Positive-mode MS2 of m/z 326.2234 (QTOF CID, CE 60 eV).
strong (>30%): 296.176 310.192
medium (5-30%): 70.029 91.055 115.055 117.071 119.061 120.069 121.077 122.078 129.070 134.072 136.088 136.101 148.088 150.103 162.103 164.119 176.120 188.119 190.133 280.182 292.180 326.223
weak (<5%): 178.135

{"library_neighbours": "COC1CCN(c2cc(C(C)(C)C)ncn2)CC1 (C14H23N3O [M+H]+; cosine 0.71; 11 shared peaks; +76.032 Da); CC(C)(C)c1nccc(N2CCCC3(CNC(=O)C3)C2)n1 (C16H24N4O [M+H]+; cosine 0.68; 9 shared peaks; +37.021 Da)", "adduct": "[M+H]+", "formula": "C20H27N3O", "fragments": "310.192 C19H24N3O+; 296.176 C18H22N3O+; 162.103 C9H12N3+; 148.088 C8H10N3+; 117.071 C9H9+", "smiles": "CC(C)(C)c1nccc(N2CCC(c3ccccc3)C(CO)C2)n1"}
